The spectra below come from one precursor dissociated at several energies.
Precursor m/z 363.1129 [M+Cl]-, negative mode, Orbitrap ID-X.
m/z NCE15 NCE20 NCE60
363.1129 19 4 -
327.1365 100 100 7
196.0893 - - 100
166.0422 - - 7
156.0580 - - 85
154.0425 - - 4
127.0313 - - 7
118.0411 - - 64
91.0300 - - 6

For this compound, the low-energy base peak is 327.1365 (C16H16FN6O-) and the high-energy base peak is 196.0893 (C9H11FN3O-).
Question: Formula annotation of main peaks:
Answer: 327.1365 C16H16FN6O-, 196.0893 C9H11FN3O-, 156.0580 C6H7FN3O-, 118.0411 C6H4N3-
Question: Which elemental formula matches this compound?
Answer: C16H17FN6O
Question: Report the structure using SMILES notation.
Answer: Cc1nc(N(C)CC2CN(c3ccc(C#N)cn3)C2)[nH]c(=O)c1F
